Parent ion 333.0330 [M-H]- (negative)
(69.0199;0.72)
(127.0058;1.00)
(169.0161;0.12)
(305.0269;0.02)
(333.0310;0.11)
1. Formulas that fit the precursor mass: C13H11ClN6OS (-0.2 ppm), C12H21Cl2FOS2 (+2.4 ppm), C8H11ClF4N6S (+3.7 ppm), C12H15ClN2O5S (+3.8 ppm), C14H12ClN4O2P (+4.9 ppm); 58 CHNOPSFCl formulas within 5 ppm
2. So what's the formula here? C13H11ClN6OS
3. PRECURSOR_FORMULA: C13H10ClN6OS-
4. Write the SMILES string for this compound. O=C(CC(c1ccsc1)n1cnnn1)Nc1ccc(Cl)cn1
5. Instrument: Orbitrap ID-X
6. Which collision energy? 15% (normalized)
